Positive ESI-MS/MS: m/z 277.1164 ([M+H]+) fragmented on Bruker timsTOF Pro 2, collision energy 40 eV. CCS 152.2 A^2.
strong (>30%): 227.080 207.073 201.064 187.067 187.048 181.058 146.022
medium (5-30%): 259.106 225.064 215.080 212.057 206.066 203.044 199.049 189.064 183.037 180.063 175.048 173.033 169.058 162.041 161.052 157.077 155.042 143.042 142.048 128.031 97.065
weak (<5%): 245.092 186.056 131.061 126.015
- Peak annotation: 227.080 C11H10F3N2+, 207.073 C8H10F3N2O+, 187.048 C8H6F3N2+
- Which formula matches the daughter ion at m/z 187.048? C8H6F3N2+
- Empirical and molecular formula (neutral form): C12H15F3N2O2
- Equivalents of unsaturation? 5
- What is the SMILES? COC1CC(CO)N(c2cccc(C(F)(F)F)n2)C1
